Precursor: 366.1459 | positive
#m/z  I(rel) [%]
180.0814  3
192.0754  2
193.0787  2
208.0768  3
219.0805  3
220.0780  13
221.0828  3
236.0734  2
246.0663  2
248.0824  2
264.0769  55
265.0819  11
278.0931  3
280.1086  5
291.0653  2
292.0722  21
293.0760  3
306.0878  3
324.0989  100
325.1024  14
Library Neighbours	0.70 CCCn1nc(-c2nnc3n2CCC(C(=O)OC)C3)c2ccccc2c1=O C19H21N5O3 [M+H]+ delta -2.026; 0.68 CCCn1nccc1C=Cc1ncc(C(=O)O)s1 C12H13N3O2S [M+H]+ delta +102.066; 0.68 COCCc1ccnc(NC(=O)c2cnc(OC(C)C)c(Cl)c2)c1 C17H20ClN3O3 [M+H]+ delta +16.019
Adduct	[M+H]+
Neutral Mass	365.1376
Candidate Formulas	C23H18F3N (-1.4 ppm), C10H26ClFN5O4P (-2.4 ppm), C20H19N3O4 (+2.9 ppm), C12H26F2NO7P (-7.9 ppm), C13H24N3O7P (+9.4 ppm); 85 CHNOPSFCl formulas within 10 ppm
Formula	C20H19N3O4
Neutral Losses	C3H6 (propene) to 324.0989
Groups	carboxylic acid, ester, methoxy, benzene ring, pyridine, pyrazole
Smiles	COC(=O)c1ccc(C=Cc2cc(C(=O)O)c3cnn(C(C)C)c3n2)cc1
Name	6-{2-[4-(methoxycarbonyl)phenyl]ethenyl}-1-(propan-2-yl)-1H-pyrazolo[3,4-b]pyridine-4-carboxylic acid
Instrument	Bruker timsTOF Pro 2
Collision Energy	40 eV
Ccs	199.4
